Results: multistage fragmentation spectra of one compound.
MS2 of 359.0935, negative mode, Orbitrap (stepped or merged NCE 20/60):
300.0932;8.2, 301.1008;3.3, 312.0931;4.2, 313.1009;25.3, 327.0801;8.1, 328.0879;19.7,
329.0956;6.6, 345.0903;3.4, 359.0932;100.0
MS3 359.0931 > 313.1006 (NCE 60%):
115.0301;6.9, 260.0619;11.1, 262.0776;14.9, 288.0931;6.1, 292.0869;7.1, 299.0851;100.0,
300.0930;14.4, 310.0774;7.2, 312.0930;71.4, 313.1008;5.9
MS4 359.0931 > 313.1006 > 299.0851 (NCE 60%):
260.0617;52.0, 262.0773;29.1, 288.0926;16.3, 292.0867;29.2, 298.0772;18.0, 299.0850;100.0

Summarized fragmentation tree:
C20H12FN4O2- -(NO2)-> C20H12FN3- -(CH2)-> C19H10FN3-
{"adduct": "[M-H]-", "formula": "C20H13FN4O2", "smiles": "O=[N+]([O-])c1ccc(-c2nc(-c3ccc(F)cc3)c(-c3ccncc3)[nH]2)cc1"}
